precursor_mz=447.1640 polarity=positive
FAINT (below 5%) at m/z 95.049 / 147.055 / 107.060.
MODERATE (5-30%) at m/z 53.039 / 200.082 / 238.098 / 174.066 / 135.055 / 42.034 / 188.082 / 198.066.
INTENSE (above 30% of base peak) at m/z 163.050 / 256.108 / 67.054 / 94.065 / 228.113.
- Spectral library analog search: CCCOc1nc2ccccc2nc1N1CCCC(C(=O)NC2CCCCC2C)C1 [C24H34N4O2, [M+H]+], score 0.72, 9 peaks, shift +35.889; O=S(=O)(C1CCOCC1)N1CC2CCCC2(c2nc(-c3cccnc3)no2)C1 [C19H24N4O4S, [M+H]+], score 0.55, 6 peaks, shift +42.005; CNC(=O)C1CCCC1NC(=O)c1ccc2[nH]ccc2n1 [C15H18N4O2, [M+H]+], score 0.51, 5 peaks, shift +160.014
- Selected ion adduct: [M+H]+
- Formula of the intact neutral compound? C22H21F3N4O3
- What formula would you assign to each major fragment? 256.108 C14H14N3O2+; 228.113 C13H14N3O+; 94.065 C6H8N+; 67.054 C5H7+; 53.039 C4H5+
- Deduced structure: COc1ccc(C(F)(F)F)cc1NC(=O)C1CCCN(c2ccc(-c3ccco3)nn2)C1
- Which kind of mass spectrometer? Orbitrap ID-X
- Energy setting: NCE 60%
